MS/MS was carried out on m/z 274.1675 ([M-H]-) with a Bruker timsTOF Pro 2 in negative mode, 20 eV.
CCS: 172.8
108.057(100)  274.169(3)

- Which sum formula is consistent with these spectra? C14H21N5O
- Which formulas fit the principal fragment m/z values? 108.057 C5H6N3-
- Inferred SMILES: c1(C)nccc(NC(=O)NC2CCN(CC=C)CC2)n1
